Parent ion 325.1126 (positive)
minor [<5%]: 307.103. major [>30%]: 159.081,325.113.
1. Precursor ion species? [M+H]+
2. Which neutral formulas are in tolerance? C17H16N4OS (+2.6 ppm), C8H20Cl2F2N6O (+2.9 ppm), C12H22FN2O3PS (-6.0 ppm); 63 CHNOPSFCl formulas within 10 ppm
3. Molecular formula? C17H16N4OS
4. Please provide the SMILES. N#Cc1c(NC(=O)c2ccc3c(c2)CCCC3)nc2n1CCS2
5. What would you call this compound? N-{5-cyano-2H,3H-imidazo[2,1-b][1,3]thiazol-6-yl}-5,6,7,8-tetrahydronaphthalene-2-carboxamide
6. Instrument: Bruker timsTOF Pro 2
7. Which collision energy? 20 eV
8. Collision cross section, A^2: 257.4
